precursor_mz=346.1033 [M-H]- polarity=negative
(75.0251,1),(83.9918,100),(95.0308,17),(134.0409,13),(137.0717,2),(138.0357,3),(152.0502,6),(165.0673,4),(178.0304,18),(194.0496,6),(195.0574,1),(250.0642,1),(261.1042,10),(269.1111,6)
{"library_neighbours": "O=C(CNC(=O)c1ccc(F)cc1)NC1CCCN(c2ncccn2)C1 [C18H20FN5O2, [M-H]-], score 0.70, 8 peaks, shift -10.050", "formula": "C17H18FN3O2S", "groups": "amide; benzene ring; thiazole; aryl fluoride", "smiles": "O=C(CNC(=O)c1cccc(F)c1)NC1(c2nccs2)CCCC1", "instrument": "Bruker timsTOF Pro 2", "collision_energy": "40 eV", "ccs": "180.3"}
